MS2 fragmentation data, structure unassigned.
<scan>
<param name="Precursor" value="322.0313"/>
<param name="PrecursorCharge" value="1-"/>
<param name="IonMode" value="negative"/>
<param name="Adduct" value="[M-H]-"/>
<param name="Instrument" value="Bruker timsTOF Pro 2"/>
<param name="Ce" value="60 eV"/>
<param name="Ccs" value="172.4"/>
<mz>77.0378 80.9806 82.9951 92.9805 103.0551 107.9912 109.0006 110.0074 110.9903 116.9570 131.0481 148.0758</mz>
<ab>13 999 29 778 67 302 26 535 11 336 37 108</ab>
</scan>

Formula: C15H14ClNO3S
Smiles: O=C(CCc1ccccc1C(=O)O)NCc1ccc(Cl)s1
